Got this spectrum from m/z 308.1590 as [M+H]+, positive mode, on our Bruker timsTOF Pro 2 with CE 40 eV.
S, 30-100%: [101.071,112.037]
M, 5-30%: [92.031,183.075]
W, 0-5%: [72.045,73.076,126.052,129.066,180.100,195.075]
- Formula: C13H20F3N3O2
- Output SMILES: C1CN(C(=O)CN(CC2CCC2)CC(F)(F)F)CC(=O)N1
